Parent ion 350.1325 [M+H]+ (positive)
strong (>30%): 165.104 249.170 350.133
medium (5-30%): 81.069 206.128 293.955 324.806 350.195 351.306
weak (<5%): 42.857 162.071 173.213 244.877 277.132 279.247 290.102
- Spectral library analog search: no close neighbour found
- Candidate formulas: C17H20FN3O2S (-2.3 ppm), C18H24NO2PS (-3.8 ppm), C14H21F2N3O3S (-5.6 ppm), C14H21ClF5NO (+5.8 ppm), C14H19ClF3N5 (-8.3 ppm); 76 CHNOPSFCl formulas within 10 ppm
- Neutral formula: C14H21F2N3O3S
- Assigned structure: n1oc(CC2CCN(CC(F)F)CC2)nc1C1CCS(=O)(=O)C1
- Instrument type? Bruker timsTOF Pro 2
- CE: 20/40/60 eV combined
- Collision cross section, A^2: 193.2
